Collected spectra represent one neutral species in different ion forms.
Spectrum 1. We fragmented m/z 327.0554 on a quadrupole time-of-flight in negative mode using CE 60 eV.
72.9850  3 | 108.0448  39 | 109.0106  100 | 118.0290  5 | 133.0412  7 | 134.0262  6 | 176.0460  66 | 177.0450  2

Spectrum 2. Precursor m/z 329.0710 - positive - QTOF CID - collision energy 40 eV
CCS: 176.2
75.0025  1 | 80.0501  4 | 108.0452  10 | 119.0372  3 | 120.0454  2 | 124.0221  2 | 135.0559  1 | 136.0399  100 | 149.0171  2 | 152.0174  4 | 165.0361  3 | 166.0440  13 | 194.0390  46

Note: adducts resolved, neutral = 328.0627 from 327.0554 as [M-H]-; 328.0637 from 329.0710 as [M+H]+.
FORMULA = C15H12N4O3S
FRAGMENTS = from the [M+H]+ precursor, 194.0390 C8H8N3OS+; 166.0440 C7H8N3S+; 136.0399 C7H6NO2+; 108.0452 C6H6NO+; 80.0501 C5H6N+
SMILES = C(=Cc1ccco1)c1nnc(NC(=O)c2ccc(C)[nH]c2=O)s1
